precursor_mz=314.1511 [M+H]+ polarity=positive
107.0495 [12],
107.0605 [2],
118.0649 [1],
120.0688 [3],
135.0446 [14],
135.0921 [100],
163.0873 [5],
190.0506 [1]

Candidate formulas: C14H20FN3O4 (+0.1 ppm), C10H25ClN5O2P (+1.2 ppm), C10H19N9OS (+1.6 ppm), C9H21ClFN7O2 (+2.9 ppm), C17H19N3O3 (+3.8 ppm); 17 CHNOPSFCl formulas within 5 ppm
Formula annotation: C17H19N3O3
Key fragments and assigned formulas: 163.0873 C9H11N2O+, 135.0921 C8H11N2+, 135.0446 C8H7O2+, 107.0495 C7H7O+
What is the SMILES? O=C(Cc1cn2c(n1)CCCC2)NCc1ccc(C(=O)O)cc1
Which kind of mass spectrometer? Orbitrap ID-X
CE: NCE 60%
